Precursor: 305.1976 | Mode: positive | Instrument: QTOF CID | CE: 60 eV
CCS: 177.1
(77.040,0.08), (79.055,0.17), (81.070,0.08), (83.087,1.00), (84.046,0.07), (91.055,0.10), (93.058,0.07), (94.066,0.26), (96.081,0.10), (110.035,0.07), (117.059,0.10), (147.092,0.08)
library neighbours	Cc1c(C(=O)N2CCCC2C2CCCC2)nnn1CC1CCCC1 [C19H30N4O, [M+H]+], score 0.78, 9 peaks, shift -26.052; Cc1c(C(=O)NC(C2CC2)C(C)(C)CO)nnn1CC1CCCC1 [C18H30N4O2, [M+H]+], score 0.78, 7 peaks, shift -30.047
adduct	[M+H]+
candidate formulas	C16H24N4O2 (+1.3 ppm), C16H32OS2 (+2.8 ppm), C11H25ClN8 (+4.1 ppm), C15H29ClN2O2 (-4.7 ppm), C11H24F4N4O (+5.6 ppm); 12 CHNOPSFCl formulas within 10 ppm
formula	C16H24N4O2
smiles	Cc1c(C(=O)N2CC(O)C3(CC3)C2)nnn1CC1CCCC1
name	5-[1-(cyclopentylmethyl)-5-methyl-1H-1,2,3-triazole-4-carbonyl]-5-azaspiro[2.4]heptan-7-ol
